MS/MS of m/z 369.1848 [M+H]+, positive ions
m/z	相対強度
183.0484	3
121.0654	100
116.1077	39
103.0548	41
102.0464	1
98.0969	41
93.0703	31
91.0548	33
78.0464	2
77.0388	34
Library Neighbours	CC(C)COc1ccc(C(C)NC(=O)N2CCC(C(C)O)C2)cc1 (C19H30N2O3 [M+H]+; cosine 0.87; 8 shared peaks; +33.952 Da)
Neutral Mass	368.1770
Formula	C18H28N2O4S
Precursor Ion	C18H29N2O4S+
Fragments	121.0654 C8H9O+; 116.1077 C6H14NO+; 103.0548 C8H7+; 98.0969 C6H12N+; 91.0548 C7H7+; 77.0388 C6H5+
Smiles	CC1CN(C(=O)CN(C)C(C)c2ccc(S(C)(=O)=O)cc2)CC(C)O1
Name	1-(2,6-dimethylmorpholin-4-yl)-2-{[1-(4-methanesulfonylphenyl)ethyl](methyl)amino}ethan-1-one
Instrument	Bruker timsTOF Pro 2
Collision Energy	60 eV
Ccs	184.1
